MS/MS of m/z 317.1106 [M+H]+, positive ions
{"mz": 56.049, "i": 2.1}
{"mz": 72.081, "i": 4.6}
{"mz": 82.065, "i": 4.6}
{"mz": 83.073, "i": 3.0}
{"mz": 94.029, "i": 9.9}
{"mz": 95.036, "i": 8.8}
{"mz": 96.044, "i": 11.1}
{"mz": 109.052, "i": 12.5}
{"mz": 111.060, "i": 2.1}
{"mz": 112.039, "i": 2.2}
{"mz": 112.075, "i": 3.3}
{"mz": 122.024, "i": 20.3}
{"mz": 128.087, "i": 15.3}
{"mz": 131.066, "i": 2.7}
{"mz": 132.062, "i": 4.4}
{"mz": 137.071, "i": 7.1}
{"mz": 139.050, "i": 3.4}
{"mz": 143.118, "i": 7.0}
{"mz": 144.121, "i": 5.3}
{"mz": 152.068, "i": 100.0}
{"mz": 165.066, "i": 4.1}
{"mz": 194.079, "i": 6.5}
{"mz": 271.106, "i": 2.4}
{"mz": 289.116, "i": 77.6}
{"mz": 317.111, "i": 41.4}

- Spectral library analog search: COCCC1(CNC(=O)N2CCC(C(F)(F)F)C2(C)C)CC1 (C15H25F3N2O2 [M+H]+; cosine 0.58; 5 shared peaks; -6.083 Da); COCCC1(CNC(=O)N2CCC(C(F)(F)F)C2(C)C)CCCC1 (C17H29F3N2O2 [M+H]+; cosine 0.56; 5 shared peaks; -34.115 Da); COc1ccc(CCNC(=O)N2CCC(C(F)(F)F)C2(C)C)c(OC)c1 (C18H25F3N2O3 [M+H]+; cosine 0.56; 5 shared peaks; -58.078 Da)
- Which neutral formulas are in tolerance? C14H15F3N2O3 (-0.5 ppm), C13H26Cl2O2S (+0.8 ppm), C10H21ClN2O7 (-1.3 ppm), C12H26ClO3PS (+1.4 ppm); 33 CHNOPSFCl formulas within 5 ppm
- Give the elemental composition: C14H15F3N2O3
- Can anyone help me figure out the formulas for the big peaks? 289.116 C13H16F3N2O2+, 152.068 C6H9F3N+, 128.087 C7H11FN+, 122.024 C6H4NO2+, 109.052 C6H7NO+, 96.044 C5H6NO+, 95.036 C5H5NO+, 94.029 C5H4NO+
- Identify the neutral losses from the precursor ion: CO (carbon monoxide) to 289.116
- Predicted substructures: carboxylic acid; amide; pyridine; pyrrolidine; trifluoromethyl
- Propose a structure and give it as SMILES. CC1(C)C(C(F)(F)F)CCN1C(=O)c1ccnc(C(=O)O)c1
- MS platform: Orbitrap ID-X, MSn scans merged into one pseudo-MS2
- Which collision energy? merged NCE 20/30/40/60
